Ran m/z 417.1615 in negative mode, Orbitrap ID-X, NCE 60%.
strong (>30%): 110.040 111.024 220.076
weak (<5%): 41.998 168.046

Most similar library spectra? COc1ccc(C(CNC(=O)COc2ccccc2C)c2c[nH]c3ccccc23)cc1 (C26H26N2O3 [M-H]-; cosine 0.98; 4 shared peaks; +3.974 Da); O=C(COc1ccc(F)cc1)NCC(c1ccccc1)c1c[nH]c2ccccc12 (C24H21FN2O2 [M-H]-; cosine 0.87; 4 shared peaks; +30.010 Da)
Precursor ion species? [M-H]-
Mass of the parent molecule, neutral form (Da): 418.1693
Deduce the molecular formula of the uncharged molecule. C25H23FN2O3
Assign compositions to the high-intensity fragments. 220.076 C15H10NO-; 168.046 C11H6NO-; 111.024 C9H3-
The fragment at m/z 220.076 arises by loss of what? C10H12FNO2
Which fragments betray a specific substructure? 41.998 = cyanate
What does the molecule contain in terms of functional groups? amide; methoxy; benzene ring; indole; aryl fluoride
Translate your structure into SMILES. COc1ccc(C(CNC(=O)COc2ccc(F)cc2)c2c[nH]c3ccccc23)cc1
